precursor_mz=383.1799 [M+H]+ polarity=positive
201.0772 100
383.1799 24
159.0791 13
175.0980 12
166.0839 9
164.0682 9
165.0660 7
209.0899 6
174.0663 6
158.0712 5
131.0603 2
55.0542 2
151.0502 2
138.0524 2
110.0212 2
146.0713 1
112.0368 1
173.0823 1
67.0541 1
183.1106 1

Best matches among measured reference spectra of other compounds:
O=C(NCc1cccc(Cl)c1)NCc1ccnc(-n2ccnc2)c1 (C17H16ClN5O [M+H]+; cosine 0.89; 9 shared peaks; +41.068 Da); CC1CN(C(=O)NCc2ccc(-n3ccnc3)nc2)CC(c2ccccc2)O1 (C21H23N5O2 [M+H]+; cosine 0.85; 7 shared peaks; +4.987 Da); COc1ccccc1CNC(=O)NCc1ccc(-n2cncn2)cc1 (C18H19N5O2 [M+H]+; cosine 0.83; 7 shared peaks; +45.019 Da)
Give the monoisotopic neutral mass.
382.1729
What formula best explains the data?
C17H21F3N6O
SMILES:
N(CC1CCN(CC(F)(F)F)C1)C(=O)NCc1ccnc(-n2ccnc2)c1
Instrument:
Orbitrap ID-X
CE:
stepped or merged NCE 20/45/60
